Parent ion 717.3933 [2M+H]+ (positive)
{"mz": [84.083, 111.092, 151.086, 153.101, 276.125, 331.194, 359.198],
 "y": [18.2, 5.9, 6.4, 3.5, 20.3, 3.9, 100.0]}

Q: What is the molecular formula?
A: C18H23FN6O
Q: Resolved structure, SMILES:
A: O=C(c1cn(C2CCNCC2)nn1)N1CCN(c2ccc(F)cc2)CC1
Q: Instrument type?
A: Bruker timsTOF Pro 2
Q: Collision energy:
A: 40 eV
Q: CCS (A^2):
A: 283.0
